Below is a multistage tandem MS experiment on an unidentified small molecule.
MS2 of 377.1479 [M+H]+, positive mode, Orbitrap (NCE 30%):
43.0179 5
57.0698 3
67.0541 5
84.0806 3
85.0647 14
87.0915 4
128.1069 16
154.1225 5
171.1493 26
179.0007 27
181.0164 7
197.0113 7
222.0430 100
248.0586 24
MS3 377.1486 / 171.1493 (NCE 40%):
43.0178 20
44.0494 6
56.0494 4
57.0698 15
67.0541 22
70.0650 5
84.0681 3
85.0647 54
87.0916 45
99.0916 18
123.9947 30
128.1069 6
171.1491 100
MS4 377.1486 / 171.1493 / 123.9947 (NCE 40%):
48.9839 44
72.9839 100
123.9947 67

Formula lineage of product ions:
C17H22ClN6O2+, minus C8H3ClN4O gives C9H19N2O+
1. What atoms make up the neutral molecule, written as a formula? C17H21ClN6O2
2. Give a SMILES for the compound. C1CN(C(=O)c2cc(Cl)ccc2-n2cnnn2)CCN1CC1CCCO1
